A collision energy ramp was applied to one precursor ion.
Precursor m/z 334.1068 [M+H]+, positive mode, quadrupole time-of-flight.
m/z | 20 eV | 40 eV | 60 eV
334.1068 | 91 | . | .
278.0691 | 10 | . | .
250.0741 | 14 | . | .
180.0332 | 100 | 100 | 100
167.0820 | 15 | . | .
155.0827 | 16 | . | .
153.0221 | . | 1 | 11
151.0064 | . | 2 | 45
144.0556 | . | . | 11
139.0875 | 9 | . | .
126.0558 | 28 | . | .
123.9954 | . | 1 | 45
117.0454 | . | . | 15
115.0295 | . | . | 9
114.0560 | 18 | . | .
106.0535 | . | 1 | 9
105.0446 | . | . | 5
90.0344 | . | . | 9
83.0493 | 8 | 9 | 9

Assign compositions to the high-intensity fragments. 250.0741 C12H13ClN3O+; 180.0332 C8H7ClN3+; 167.0820 C8H11N2O2+; 155.0827 C7H11N2O2+; 153.0221 C7H6ClN2+; 151.0064 C7H4ClN2+; 144.0556 C8H6N3+; 126.0558 C6H8NO2+. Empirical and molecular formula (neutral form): C15H16ClN5O2. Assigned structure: Cc1noc(C2OCCC2CNc2nc(C)c(C#N)cc2Cl)n1.
